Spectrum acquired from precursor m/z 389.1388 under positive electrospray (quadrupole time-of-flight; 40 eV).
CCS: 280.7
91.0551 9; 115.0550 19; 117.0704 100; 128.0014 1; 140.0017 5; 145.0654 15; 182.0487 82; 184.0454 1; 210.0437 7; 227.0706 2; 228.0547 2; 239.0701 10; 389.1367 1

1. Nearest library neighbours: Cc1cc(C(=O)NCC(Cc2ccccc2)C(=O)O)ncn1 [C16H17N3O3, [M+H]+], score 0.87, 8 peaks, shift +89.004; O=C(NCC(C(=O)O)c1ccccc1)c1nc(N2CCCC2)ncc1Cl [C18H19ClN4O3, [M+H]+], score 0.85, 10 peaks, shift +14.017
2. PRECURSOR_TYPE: [M+H]+
3. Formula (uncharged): C19H21ClN4O3
4. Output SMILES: O=C(NCC(Cc1ccccc1)C(=O)O)c1nc(N2CCCC2)ncc1Cl
